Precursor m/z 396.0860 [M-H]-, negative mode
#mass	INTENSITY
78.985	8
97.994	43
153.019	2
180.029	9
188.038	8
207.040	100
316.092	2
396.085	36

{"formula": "C17H20FN3O3S2", "groups": "sulfone, urea, benzene ring, pyrrolidine, thiazole, aryl fluoride", "smiles": "CS(=O)(=O)CC1CCCN1C(=O)Nc1ncc(Cc2ccc(F)cc2)s1", "instrument": "Bruker timsTOF Pro 2", "collision_energy": "20/40/60 eV combined", "ccs": "208.0"}
